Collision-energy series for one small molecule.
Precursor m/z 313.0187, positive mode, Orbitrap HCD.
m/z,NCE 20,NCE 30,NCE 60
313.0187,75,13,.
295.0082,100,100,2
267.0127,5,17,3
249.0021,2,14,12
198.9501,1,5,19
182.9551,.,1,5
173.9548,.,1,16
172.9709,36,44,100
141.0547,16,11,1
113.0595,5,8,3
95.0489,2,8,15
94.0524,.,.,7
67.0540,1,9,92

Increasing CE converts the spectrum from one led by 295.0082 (C12H12BrN2O2+) to one led by 172.9709 (C5H6BrN2+).
{"adduct": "[M+H]+", "fragments": "295.0082 C12H12BrN2O2+, 267.0127 C11H12BrN2O+, 249.0021 C11H10BrN2+, 198.9501 C6H4BrN2O+, 172.9709 C5H6BrN2+, 141.0547 C7H9O3+, 95.0489 C6H7O+, 67.0540 C5H7+", "formula": "C12H13BrN2O3", "smiles": "O=C(O)C1CCC(C(=O)Nc2ccc(Br)cn2)C1"}
